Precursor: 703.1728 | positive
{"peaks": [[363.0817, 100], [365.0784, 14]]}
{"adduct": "[2M+Na]+", "neutral_mass": "340.0915", "formula": "C15H20N2O3S2", "instrument": "Bruker timsTOF Pro 2", "collision_energy": "40 eV", "ccs": "256.4"}
